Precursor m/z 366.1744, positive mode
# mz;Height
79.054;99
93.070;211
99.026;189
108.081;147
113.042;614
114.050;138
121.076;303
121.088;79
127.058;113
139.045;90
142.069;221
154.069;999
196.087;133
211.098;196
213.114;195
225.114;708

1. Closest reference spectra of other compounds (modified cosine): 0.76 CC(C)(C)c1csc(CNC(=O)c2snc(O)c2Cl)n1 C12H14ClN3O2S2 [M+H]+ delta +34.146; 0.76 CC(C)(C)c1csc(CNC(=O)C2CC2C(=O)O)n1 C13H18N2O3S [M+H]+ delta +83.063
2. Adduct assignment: [M+H]+
3. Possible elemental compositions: C12H24F5N5S (-0.4 ppm), C20H23N5S (-0.8 ppm), C14H25ClF5N3 (+3.9 ppm); 28 CHNOPSFCl formulas within 5 ppm
4. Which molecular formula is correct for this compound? C20H23N5S
5. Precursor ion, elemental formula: C20H24N5S+
6. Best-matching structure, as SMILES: CC(C)(C)c1csc(CNc2nc(-c3cccnc3)nc3c2CCC3)n1
7. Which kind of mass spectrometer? Orbitrap ID-X
8. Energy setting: 60% (normalized)
